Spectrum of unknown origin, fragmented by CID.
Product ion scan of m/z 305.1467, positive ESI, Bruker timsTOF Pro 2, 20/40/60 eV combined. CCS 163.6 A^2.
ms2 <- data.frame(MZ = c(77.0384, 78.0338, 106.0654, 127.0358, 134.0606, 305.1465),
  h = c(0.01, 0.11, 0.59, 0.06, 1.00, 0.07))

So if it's [M+H]+, the molecule itself is 305.1467 - 1.0073 = 304.1394 Da.
Exam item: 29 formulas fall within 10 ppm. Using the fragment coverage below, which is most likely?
C12H16N8O2 -0.7 ppm, 100%
C17H18F2N2O +2.3 ppm, 100%
C10H15F3N8 +7.4 ppm, 100%
Both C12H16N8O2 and C17H18F2N2O rationalize the MS/MS pattern to the same extent, and the correct formula is C17H18F2N2O (+2.3 ppm, RDBE 9).
Given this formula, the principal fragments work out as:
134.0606 C8H8NO+, loss of C9H11F2N
127.0358 C7H5F2+, loss of C10H14N2O
106.0654 C7H8N+, loss of C10H11F2NO
78.0338 C5H4N+, loss of C12H15F2NO
Here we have N-[2-(3,4-difluorophenyl)propyl]-3-(pyridin-2-yl)propanamide, C17H18F2N2O, whose SMILES is CC(CNC(=O)CCc1ccccn1)c1ccc(F)c(F)c1.
